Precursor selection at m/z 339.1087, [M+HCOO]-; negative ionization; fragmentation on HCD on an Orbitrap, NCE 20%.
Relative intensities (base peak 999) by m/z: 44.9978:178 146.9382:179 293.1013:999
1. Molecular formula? C15H18O6
2. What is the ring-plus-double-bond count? 7
3. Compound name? 3-(2,4-dihydroxypentyl)-8-hydroxy-6-methoxyisochromen-1-one
4. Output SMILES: COc1cc(O)c2c(=O)oc(CC(O)CC(C)O)cc2c1
